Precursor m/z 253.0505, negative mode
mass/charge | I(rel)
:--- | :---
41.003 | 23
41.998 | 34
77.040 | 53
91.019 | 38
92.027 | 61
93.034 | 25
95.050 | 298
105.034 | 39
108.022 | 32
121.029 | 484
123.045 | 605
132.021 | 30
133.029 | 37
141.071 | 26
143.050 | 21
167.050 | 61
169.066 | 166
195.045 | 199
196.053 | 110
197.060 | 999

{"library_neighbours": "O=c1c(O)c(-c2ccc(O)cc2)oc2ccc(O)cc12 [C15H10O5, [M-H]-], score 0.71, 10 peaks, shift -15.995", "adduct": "[M-H]-", "neutral_mass": "254.0579", "formula": "C15H10O4", "rdbe": "11", "class": "Flavonoids / Flavones", "smiles": "O=c1c(O)c(-c2ccc(O)cc2)oc2ccccc12", "name": "3,4'-DIHYDROXYFLAVONE", "instrument": "Orbitrap ID-X", "collision_energy": "60% (normalized)"}
